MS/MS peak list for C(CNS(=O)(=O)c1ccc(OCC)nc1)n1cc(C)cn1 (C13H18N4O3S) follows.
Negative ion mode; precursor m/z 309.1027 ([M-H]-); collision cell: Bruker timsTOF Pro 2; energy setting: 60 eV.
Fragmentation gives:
76.019 (4, C5H2N-), 81.046 (100, C4H5N2-), 93.022 (27), 108.032 (4), 109.017 (7), 122.061 (9, C7H8NO-), 156.984 (7), 173.003 (4, C5H5N2O3S-)
Ion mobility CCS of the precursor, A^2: 176.5
